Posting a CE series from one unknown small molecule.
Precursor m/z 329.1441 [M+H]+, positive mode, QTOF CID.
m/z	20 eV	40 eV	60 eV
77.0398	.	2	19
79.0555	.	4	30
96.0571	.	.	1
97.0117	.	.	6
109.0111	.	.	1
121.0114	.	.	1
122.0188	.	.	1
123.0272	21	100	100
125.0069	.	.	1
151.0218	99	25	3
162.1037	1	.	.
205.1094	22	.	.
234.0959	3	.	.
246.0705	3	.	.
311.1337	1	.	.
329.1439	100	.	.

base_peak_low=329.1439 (C17H21N4OS+); base_peak_high=123.0272 (C7H7S+)
- Major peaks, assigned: 205.1094 C10H13N4O+, 151.0218 C8H7OS+, 123.0272 C7H7S+
- what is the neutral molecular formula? C17H20N4OS
- Identify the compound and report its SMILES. O=C(c1sccc1C1CC1)N1CCC(Nc2cccnn2)CC1
